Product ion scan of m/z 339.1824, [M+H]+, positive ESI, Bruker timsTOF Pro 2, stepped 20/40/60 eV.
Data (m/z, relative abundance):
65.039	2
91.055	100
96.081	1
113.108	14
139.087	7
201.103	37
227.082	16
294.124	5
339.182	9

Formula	C19H22N4O2
Smiles	CN(C)CC#CCNC(=O)Nc1cccn(Cc2ccccc2)c1=O
Name	1-(1-benzyl-2-oxo-1,2-dihydropyridin-3-yl)-3-[4-(dimethylamino)but-2-yn-1-yl]urea
